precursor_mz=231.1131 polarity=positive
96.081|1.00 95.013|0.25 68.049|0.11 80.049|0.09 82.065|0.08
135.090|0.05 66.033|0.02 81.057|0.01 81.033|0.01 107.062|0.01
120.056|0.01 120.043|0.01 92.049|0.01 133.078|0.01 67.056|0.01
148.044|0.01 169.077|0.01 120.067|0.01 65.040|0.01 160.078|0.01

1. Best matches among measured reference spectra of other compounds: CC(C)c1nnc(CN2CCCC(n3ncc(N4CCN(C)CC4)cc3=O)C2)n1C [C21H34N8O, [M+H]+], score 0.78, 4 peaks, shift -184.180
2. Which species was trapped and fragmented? [M+H-H2O]+
3. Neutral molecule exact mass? 248.1161
4. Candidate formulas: C13H16N2O3 (+1.2 ppm), C11H18F2N2S (+2.1 ppm), C10H17FN2O4 (-3.4 ppm), C11H21O4P (-5.5 ppm); 11 CHNOPSFCl formulas within 10 ppm
5. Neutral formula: C13H16N2O3
6. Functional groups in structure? alcohol, tertiary amine, piperidine, furan
7. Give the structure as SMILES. C(c1cc(-c2ccco2)on1)N1CCCC(O)C1
8. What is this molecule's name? 1-{[5-(furan-2-yl)-1,2-oxazol-3-yl]methyl}piperidin-3-ol
9. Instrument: Bruker timsTOF Pro 2
10. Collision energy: 40 eV
11. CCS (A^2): 152.0
